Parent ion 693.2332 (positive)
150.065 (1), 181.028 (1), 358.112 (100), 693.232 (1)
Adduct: [2M+Na]+
Formula: C15H18FN5OS
Instrument: Bruker timsTOF Pro 2
Collision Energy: 20/40/60 eV combined
Ccs: 244.6
